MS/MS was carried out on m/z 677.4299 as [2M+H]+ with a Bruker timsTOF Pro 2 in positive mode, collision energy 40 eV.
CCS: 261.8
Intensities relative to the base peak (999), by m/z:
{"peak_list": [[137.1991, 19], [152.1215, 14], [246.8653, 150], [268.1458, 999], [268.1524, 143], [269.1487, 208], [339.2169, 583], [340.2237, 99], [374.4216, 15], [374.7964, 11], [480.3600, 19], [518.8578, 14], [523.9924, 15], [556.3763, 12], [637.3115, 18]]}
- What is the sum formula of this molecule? C20H26N4O
- SMILES: Cc1[nH]ncc1C(=O)N1CCC(c2ccccc2)(N2CCCC2)CC1
